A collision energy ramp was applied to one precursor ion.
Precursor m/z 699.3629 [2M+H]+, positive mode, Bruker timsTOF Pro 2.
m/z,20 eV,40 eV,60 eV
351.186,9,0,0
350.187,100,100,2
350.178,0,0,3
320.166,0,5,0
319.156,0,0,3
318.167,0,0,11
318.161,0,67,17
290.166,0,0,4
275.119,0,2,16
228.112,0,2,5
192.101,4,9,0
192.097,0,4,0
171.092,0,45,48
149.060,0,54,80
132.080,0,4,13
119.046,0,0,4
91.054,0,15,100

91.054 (C7H7+) becomes the base peak at high energy, while 350.187 (C21H24N3O2+) holds that role at low energy.
1. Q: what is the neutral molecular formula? C21H23N3O2
2. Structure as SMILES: COCc1ccc(C(=O)N(C)Cc2cnn(Cc3ccccc3)c2)cc1
3. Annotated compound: N-[(1-benzyl-1H-pyrazol-4-yl)methyl]-4-(methoxymethyl)-N-methylbenzamide
